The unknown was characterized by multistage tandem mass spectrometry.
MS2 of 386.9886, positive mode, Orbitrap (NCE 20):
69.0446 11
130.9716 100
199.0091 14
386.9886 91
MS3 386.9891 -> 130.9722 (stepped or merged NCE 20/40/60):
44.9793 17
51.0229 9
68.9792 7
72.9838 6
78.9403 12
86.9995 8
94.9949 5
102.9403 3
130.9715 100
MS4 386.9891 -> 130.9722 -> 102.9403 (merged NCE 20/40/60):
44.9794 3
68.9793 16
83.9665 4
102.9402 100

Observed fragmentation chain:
C16H14Cl3N2OS+ -(C11H10Cl2N2O)-> C5H4ClS+ -(C2H4)-> C3ClS+
- Note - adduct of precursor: [M+H]+
- Give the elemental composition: C16H13Cl3N2OS
- Which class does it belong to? Benzylethers
- Connectivity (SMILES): Clc1ccc(C(Cn2ccnc2)OCc2ccsc2Cl)c(Cl)c1
- Exam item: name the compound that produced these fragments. Tioconazole
